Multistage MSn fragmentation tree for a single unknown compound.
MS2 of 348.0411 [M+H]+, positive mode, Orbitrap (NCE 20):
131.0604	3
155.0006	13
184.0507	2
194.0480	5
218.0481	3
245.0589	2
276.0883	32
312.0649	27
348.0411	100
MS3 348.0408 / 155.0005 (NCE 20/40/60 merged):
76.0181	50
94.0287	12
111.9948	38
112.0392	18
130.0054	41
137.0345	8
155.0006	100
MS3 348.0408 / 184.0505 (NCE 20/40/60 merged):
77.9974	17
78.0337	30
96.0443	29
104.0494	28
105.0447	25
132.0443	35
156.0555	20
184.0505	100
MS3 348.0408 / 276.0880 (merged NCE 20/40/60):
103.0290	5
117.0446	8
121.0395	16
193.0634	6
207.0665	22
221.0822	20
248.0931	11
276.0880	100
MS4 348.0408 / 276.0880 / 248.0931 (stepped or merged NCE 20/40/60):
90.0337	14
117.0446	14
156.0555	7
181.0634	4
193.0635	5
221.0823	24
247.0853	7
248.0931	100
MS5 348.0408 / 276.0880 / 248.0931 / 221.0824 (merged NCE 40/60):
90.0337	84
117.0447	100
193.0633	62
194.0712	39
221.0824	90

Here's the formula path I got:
C15H12Cl2N5O+, minus C5H6Cl2N2 gives C10H6N3O+
C15H12Cl2N5O+, minus Cl2H2 gives C15H10N5O+, minus CO gives C14H10N5+, minus CHN gives C13H9N4+
Which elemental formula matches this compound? C15H11Cl2N5O. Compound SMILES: c1cc(Cl)nc(-n2ncc(NCc3ccccn3)c(Cl)c2=O)c1.
